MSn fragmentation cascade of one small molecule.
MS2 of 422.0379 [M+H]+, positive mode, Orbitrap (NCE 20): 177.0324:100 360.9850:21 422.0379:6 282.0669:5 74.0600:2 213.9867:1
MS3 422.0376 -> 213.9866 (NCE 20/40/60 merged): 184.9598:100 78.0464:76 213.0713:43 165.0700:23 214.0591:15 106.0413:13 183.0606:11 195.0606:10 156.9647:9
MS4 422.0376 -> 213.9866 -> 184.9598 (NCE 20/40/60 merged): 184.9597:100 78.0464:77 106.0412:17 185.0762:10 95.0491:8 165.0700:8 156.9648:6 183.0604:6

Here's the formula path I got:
C17H17BrF4NO2+ -(C9H8F4O)-> C8H9BrNO+ -(CH3N)-> C7H6BrO+
Chemical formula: C17H16BrF4NO2
Record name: USP25/28 inhibitor AZ1
Proposed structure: C(F)(F)(F)c1cc(COc2ccc(Br)cc2CNCCO)ccc1F
